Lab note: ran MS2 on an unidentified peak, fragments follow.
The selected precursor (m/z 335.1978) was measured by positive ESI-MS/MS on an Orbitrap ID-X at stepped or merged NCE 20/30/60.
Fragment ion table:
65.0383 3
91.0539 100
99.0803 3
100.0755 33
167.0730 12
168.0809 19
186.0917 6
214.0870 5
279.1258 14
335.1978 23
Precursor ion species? [M+H]+. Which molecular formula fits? C18H26N2O4. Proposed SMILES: O=C(OCc1ccccc1)N1CCCC(O)(CN2CCOCC2)C1.
